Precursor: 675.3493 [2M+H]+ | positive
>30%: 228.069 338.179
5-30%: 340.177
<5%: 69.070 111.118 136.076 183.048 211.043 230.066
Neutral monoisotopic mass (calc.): 337.1712. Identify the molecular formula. C18H27NO3S. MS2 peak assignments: 338.179 C18H28NO3S+, 228.069 C10H14NO3S+, 211.043 C10H11O3S+, 183.048 C9H11O2S+, 136.076 C8H10NO+, 111.118 C8H15+. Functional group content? amide; sulfone; benzene ring. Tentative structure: CCS(=O)(=O)c1ccc(CC(=O)NC2C(C)CCCC2C)cc1. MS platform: Bruker timsTOF Pro 2. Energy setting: 20/40/60 eV combined. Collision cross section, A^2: 264.7.
